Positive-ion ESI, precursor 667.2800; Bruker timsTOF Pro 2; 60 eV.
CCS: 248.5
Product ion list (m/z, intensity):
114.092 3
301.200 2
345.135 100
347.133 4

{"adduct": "[2M+Na]+", "formula": "C17H23ClN2O2", "name": "(2S,4S)-N-{[1-(4-chlorophenyl)cyclopropyl]methyl}-4-methoxy-1-methylpyrrolidine-2-carboxamide", "smiles": "Clc1ccc(C2(CNC(=O)C3CC(OC)CN3C)CC2)cc1"}
